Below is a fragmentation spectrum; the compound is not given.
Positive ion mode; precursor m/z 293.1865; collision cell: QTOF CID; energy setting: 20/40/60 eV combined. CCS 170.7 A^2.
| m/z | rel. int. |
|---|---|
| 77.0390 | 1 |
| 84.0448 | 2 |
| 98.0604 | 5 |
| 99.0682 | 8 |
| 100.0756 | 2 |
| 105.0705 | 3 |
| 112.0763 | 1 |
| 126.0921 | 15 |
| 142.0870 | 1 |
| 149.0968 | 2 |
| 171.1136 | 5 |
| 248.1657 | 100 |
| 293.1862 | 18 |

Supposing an [M+H]+ ion, M works out to 293.1865 - 1.0073 = 292.1792 Da.
Neutral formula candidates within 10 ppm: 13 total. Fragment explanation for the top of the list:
C9H24N8OS -0.5 ppm, 96%
C16H24N2O3 +1.8 ppm, 100%
C13H25FN2O4 -2.1 ppm, 96%
C10H25N6O2P +5.3 ppm, 96%
Formula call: C16H24N2O3 | +1.8 ppm | RDBE 6
What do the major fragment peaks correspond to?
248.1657 C15H22NO2+, loss of formamide (or NH3 + CO) (CH3NO)
171.1136 C8H15N2O2+, loss of C8H10O
126.0921 C7H12NO+, loss of C9H13NO2
99.0682 C5H9NO+, loss of C11H16NO2
98.0604 C5H8NO+, loss of C11H17NO2
Fragmentation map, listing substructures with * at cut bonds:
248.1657 *C1C(C)OCCN1CCOc1cc(C)ccc1C
171.1136 *CCN1CCOC(C)C1C(N)=O
126.0921 *CCN1CCOC(C)C1*
99.0682 *C1C(C)OCCN1*
Annotation: Cc1ccc(C)c(OCCN2CCOC(C)C2C(N)=O)c1, C16H24N2O3
